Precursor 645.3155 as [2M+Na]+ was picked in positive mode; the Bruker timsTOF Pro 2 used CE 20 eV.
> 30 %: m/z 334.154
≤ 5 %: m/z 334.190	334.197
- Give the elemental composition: C18H21N3O2
